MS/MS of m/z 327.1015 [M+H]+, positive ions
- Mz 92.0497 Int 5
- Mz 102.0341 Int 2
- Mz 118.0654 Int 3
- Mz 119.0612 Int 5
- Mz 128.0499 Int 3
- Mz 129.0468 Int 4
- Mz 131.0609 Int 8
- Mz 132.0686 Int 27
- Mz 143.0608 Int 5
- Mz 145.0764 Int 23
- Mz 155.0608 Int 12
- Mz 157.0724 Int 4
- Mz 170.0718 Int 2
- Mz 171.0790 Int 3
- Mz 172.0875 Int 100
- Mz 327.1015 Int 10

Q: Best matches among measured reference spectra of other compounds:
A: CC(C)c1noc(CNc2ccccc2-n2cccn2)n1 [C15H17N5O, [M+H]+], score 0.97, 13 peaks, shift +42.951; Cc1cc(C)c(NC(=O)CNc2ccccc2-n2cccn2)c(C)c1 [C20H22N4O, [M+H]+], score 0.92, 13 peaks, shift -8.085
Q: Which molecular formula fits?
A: C17H15ClN4O
Q: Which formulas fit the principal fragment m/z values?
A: 172.0875 C10H10N3+; 155.0608 C10H7N2+; 145.0764 C9H9N2+; 143.0608 C9H7N2+; 132.0686 C8H8N2+; 131.0609 C8H7N2+; 119.0612 C7H7N2+; 92.0497 C6H6N+
Q: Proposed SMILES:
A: O=C(CNc1ccccc1-n1cccn1)Nc1cccc(Cl)c1
Q: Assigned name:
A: N-(3-chlorophenyl)-2-{[2-(1H-pyrazol-1-yl)phenyl]amino}acetamide
Q: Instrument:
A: Bruker timsTOF Pro 2
Q: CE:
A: 20/40/60 eV combined
Q: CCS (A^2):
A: 177.1
